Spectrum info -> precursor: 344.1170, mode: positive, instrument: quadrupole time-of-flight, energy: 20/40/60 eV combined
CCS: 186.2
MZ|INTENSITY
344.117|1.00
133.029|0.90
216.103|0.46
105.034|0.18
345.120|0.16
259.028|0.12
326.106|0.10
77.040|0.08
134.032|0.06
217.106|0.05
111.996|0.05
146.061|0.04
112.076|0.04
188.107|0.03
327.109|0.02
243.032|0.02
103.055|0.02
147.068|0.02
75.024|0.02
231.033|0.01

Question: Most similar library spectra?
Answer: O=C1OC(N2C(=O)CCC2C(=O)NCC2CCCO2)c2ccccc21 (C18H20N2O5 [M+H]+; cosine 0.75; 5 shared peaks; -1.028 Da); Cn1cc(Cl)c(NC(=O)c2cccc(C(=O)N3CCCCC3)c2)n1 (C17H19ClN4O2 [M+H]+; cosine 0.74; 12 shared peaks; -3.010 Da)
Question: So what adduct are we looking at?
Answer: [M+H]+
Question: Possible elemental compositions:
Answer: C18H18ClN3O2 (+2.8 ppm), C10H19ClF5N3O2 (+3.3 ppm), C11H20F2N3O5P (-3.3 ppm), C14H22N3O3PS (-6.5 ppm), C12H23Cl2N3O4 (+9.2 ppm); 68 CHNOPSFCl formulas within 10 ppm
Question: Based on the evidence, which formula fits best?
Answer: C18H18ClN3O2
Question: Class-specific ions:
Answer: 105.034 = benzoyl; 77.040 = phenyl
Question: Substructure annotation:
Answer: amide, benzene ring, pyridine, piperidine, aryl chloride
Question: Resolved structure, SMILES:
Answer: C1CCN(C(=O)c2cccc(C(=O)Nc3ncccc3Cl)c2)CC1
